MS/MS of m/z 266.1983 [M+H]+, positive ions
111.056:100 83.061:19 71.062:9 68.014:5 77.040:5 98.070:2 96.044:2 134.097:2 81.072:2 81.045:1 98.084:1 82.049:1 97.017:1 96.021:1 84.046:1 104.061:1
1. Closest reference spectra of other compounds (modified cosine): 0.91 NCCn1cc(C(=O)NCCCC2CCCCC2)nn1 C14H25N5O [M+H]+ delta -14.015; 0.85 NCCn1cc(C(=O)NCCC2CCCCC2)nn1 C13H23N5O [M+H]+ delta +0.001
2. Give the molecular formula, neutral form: C13H23N5O
3. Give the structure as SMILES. NCCn1cc(C(=O)NCCCC2CCCC2)nn1
4. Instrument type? Bruker timsTOF Pro 2
5. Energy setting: 60 eV
6. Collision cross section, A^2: 174.2
